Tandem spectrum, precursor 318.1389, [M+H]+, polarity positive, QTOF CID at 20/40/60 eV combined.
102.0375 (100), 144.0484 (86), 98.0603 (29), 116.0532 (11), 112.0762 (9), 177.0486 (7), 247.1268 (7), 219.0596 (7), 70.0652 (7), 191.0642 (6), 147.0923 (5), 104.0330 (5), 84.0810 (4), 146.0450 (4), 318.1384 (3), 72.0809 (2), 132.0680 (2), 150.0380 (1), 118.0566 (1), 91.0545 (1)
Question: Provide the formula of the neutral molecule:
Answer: C15H19N5OS
Question: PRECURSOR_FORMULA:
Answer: C15H20N5OS+
Question: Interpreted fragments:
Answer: 144.0484 C6H10NOS+; 102.0375 C4H8NS+; 98.0603 C5H8NO+
Question: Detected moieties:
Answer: amide, thioether, benzene ring, pyrrolidine
Question: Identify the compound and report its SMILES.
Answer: Cc1ccc(-n2nnnc2SCC(=O)N2CCCC2)cc1C
